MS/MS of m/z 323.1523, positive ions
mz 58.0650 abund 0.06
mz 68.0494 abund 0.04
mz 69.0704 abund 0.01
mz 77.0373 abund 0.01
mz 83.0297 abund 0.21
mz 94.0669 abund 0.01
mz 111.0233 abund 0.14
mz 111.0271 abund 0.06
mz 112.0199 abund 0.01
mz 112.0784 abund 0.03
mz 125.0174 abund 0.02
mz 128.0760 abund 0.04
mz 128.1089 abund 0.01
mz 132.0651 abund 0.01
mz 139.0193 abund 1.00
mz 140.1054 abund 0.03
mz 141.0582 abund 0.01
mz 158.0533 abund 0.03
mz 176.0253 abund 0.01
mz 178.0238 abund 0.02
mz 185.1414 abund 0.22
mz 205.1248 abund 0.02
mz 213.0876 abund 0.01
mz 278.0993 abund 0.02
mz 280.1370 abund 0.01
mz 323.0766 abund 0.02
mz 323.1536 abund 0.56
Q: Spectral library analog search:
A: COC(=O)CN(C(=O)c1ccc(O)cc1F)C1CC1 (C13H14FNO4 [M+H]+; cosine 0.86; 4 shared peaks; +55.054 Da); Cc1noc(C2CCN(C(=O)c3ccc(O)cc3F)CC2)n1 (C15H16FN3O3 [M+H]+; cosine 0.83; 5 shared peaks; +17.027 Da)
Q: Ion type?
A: [M+H]+
Q: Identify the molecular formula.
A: C15H19FN4O3
Q: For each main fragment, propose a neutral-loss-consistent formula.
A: 185.1414 C8H17N4O+, 139.0193 C7H4FO2+, 83.0297 C5H4F+
Q: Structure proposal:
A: CN(C)Cc1nc(C(C)(C)NC(=O)c2ccc(F)cc2O)no1
Q: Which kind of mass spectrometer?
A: Bruker timsTOF Pro 2
Q: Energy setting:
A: stepped 20/40/60 eV
Q: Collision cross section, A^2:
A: 171.2
